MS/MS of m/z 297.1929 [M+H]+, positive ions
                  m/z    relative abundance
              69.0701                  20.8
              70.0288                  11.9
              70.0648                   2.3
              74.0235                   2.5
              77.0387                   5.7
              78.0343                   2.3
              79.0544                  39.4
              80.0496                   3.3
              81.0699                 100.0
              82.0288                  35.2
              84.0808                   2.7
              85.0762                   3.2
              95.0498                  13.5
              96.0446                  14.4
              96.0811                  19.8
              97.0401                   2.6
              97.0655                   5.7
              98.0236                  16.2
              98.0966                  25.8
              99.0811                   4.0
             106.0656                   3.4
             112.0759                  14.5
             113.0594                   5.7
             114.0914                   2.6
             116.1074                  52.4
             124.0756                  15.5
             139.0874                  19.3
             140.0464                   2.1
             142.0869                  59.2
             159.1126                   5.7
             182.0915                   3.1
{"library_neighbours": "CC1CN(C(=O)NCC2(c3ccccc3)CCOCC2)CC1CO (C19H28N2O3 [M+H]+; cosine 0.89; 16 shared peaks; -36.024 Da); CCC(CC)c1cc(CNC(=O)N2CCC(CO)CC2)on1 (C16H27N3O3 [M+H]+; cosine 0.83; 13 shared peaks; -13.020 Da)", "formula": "C14H24N4O3", "smiles": "CC(C)c1noc(CCNC(=O)N2CC(C)C(CO)C2)n1", "name": "(3S,4S)-3-(hydroxymethyl)-4-methyl-N-{2-[3-(propan-2-yl)-1,2,4-oxadiazol-5-yl]ethyl}pyrrolidine-1-carboxamide", "instrument": "Bruker timsTOF Pro 2", "collision_energy": "40 eV", "ccs": "173.3"}
